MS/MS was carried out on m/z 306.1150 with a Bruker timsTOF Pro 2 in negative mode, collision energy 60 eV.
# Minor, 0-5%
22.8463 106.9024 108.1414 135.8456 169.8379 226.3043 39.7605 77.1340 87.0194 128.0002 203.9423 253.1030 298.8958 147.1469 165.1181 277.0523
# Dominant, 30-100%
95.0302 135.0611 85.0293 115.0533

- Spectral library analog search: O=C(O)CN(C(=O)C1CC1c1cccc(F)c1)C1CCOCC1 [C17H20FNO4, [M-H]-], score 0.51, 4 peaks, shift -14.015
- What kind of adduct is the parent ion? [M-H]-
- what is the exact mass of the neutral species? 307.1220
- Formulas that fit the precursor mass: C16H18FNO4 (+0.9 ppm), C7H17F4N7S (+6.7 ppm), C14H18ClN5O (+7.5 ppm), C14H17F4NO2 (+8.9 ppm), C12H14FN7O2 (+9.7 ppm); 35 CHNOPSFCl formulas within 10 ppm
- Give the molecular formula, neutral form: C16H18FNO4
- Best-matching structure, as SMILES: O=C(O)CC1CN(C(=O)C2(c3cccc(F)c3)CC2)CCO1
